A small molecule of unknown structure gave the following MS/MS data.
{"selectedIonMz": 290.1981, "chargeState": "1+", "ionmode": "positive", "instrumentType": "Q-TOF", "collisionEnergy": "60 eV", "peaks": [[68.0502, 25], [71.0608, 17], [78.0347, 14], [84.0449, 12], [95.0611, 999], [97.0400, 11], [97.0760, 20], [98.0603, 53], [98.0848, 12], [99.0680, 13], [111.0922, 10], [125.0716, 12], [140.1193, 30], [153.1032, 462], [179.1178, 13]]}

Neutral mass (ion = [M+H]+): 290.1981 - 1.0073 = 289.1908 Da.
10 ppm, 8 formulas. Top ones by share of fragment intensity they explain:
C15H23N5O +1.9 ppm, 100%
C12H24FN5O2 -2.0 ppm, 99%
C13H28N3O2P -3.8 ppm, 98%
C14H28ClN3O -4.4 ppm, 11%
C12H27N5OS -9.7 ppm, 98%
Fragment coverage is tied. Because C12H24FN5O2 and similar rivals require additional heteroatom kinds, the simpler C15H23N5O is chosen (+1.9 ppm; RDBE 7).
Proposed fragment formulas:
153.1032 C8H13N2O+, loss of C7H11N3
140.1193 C7H14N3+, loss of C8H10N2O
95.0611 C5H7N2+, loss of C10H17N3O
Pieces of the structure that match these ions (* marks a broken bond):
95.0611 *Cc1n[nH]cc1C
In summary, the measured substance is CCc1nnc(C2CCCN(Cc3n[nH]cc3C)C2C)o1, of composition C15H23N5O.
